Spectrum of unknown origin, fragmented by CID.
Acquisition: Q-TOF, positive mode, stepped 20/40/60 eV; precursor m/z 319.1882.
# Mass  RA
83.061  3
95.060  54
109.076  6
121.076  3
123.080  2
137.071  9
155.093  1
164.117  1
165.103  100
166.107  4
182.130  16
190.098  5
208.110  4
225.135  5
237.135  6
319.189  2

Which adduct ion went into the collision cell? [M+H]+. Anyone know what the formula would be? C15H22N6O2. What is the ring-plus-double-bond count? 8. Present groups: urea; pyrazole. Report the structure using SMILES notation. c1(C2OCCCC2NC(=O)NCc2c[nH]nc2C)cnn(C)c1. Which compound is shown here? 3-[(3-methyl-1H-pyrazol-4-yl)methyl]-1-[(2R,3S)-2-(1-methyl-1H-pyrazol-4-yl)oxan-3-yl]urea.
